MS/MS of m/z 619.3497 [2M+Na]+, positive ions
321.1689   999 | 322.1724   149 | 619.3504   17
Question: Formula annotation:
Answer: C17H22N4O
Question: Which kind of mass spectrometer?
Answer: Bruker timsTOF Pro 2
Question: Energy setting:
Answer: 20 eV
Question: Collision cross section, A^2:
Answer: 248.1
